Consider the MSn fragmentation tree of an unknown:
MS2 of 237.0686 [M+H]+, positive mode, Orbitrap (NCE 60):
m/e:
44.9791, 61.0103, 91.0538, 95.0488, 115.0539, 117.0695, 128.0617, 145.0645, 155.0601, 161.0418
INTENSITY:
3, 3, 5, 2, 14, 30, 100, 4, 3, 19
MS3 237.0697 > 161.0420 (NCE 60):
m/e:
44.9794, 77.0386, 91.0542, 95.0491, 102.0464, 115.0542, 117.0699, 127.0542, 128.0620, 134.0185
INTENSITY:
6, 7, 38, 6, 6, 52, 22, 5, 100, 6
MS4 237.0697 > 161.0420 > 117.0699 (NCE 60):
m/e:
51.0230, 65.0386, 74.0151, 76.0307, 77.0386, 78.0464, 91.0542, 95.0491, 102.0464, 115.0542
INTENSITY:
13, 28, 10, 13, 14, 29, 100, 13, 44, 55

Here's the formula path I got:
C11H13N2O2S+ -(CH4N2O2)-> C10H9S+ -(CS)-> C9H9+
Question: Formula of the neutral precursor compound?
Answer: C11H12N2O2S
Question: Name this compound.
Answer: Zileuton
Question: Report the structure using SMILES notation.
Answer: c1cccc2cc(C(C)N(O)C(N)=O)sc12
